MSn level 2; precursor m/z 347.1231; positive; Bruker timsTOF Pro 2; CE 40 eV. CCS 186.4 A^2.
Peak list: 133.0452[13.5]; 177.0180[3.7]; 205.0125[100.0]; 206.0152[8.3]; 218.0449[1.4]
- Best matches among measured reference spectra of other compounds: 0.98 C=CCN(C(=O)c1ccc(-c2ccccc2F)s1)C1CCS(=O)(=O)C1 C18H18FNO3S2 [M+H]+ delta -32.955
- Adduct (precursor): [M+H]+
- What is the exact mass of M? 346.1151
- Give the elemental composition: C18H19FN2O2S
- Structure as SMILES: CN1CC(N(C)C(=O)c2ccc(-c3cccc(F)c3)s2)CCC1=O
